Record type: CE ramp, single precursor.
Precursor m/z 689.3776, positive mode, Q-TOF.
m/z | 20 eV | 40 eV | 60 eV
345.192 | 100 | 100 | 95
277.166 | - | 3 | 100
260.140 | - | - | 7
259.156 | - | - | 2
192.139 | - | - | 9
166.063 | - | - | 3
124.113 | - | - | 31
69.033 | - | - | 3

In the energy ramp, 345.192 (C18H25N4O3+) starts as the base peak and 277.166 (C14H21N4O2+) ends as it.
1. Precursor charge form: [2M+H]+
2. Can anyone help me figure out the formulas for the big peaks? 345.192 C18H25N4O3+; 277.166 C14H21N4O2+; 124.113 C8H14N+
3. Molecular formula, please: C18H24N4O3
4. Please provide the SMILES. Cc1nc(C(=O)NCC2CC3CCC(C2)N3C(=O)C2CC2)cc(=O)[nH]1
